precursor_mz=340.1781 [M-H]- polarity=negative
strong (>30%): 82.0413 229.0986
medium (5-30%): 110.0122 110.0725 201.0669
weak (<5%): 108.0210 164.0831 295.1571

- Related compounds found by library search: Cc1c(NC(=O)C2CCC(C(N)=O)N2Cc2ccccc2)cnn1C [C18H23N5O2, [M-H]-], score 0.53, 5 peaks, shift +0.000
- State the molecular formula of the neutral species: C18H23N5O2
- What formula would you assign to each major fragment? 295.1571 C17H19N4O-, 229.0986 C13H13N2O2-, 201.0669 C11H9N2O2-, 110.0725 C5H8N3-, 82.0413 C3H4N3-
- Top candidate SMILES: CCn1nccc1NC(=O)C1CCC(C(N)=O)N1Cc1ccccc1
- MS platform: Bruker timsTOF Pro 2
- CE: 40 eV
- CCS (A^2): 185.4
